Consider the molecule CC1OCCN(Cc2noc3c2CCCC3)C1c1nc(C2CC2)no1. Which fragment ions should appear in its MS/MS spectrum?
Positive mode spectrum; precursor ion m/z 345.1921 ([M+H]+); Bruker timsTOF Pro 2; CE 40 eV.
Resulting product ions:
MEDIUM (5-30%) at m/z 79.055 / 84.045 [C4H6NO+] / 95.086 / 105.071 / 113.074 / 150.092 [C9H12NO+] / 162.092 [C10H12NO+] / 164.108 [C10H14NO+] / 176.108 [C11H14NO+] / 177.104 [C10H13N2O+] / 191.119 [C11H15N2O+] / 194.119 [C11H16NO2+] / 235.145 [C13H19N2O2+].
TALL (>30%) at m/z 99.069 / 112.077 [C6H10NO+] / 123.081.
